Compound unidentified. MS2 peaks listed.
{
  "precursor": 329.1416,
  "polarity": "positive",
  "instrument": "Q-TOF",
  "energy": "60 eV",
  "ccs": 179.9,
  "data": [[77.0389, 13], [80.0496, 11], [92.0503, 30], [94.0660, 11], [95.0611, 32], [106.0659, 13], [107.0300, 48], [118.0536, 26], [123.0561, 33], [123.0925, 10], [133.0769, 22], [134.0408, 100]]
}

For [M+H]+ the neutral molecule weighs 329.1416 - 1.0073 = 328.1343.
Formula: C17H17FN4O2, +2.3 ppm, RDBE 11 (one of 52 candidates at 10 ppm).
Fragment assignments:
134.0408 C8H5FN+, loss of C9H13N3O2
107.0300 C7H4F+, loss of C10H14N4O2
77.0389 C6H5+, loss of C11H13FN4O2; phenyl
Answer: C17H17FN4O2, Cn1cc(C(=O)NCc2cc(C#N)ccc2F)c(C2CCOC2)n1
